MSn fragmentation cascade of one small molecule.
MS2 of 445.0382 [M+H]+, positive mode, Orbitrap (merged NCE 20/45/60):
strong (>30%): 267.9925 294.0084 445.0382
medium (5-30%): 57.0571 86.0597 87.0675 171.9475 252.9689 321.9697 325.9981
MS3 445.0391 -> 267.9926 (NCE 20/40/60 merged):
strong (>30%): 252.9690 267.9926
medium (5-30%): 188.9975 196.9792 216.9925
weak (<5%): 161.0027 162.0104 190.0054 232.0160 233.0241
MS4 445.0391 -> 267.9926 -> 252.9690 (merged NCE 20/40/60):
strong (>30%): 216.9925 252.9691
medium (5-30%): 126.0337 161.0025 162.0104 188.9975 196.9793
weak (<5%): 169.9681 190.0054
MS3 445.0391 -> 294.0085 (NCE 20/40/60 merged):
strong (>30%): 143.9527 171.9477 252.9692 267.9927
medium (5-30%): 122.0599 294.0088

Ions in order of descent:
C18H19Cl2N2O5S+ -(C4H9NO3S)-> C14H10Cl2NO2+
{"formula": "C18H18Cl2N2O5S", "smiles": "COc1ccc(NC(=O)c2cc(S(=O)(=O)N3CCOCC3)c(Cl)cc2Cl)cc1"}
